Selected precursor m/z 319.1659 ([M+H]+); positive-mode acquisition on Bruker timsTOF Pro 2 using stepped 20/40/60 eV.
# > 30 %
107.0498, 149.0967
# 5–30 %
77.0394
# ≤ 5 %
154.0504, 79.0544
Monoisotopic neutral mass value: 318.1580
Determine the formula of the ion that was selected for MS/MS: C17H23N2O4+
Fragmentation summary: 149.0967 C10H13O+, 107.0498 C7H7O+, 77.0394 C6H5+
m/z 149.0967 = C10H13O+
Lost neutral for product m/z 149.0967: C7H10N2O3
Informative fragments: 107.0498 = hydroxybenzyl; 77.0394 = phenyl
Determine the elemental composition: C17H22N2O4
Double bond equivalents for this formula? 8
Substructures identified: amide; imide; benzene ring
Write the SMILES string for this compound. CCCOc1ccc(CNC(=O)CCN2C(=O)CCC2=O)cc1
Give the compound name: 3-(2,5-dioxopyrrolidin-1-yl)-N-[(4-propoxyphenyl)methyl]propanamide
